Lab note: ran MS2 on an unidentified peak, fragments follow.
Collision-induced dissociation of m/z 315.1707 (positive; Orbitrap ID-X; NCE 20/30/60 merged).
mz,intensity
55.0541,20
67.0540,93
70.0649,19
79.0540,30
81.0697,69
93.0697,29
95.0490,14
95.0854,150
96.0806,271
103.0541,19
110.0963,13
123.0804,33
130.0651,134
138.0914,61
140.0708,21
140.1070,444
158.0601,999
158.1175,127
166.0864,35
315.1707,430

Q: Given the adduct [M+H]+, what is the neutral mass? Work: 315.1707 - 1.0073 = 314.1634 Da.
Considering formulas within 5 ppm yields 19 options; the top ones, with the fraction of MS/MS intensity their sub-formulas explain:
C9H24FN6O3P +0.9 ppm, 85%
C18H22N2O3 +1.2 ppm, 100%
C8H20F2N8O3 +2.5 ppm, 92%
C12H23N6O2P +4.5 ppm, 61%
Fragment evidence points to C18H22N2O3; deviation +1.2 ppm, 9 rings plus double bonds.
Fragments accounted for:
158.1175 C8H16NO2+, loss of C10H7NO
158.0601 C10H8NO+, loss of C8H15NO2
140.1070 C8H14NO+, loss of C10H9NO2
130.0651 C9H8N+, loss of C9H15NO3; indolylmethyl (quinolinium)
96.0806 C6H10N+, loss of C12H13NO3
95.0854 C7H11+, loss of C11H12N2O3
67.0540 C5H7+, loss of C13H16N2O3
The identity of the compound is Cc1[nH]c2ccccc2c1C(=O)N1CCCC(CCC(=O)O)C1, formula C18H22N2O3.
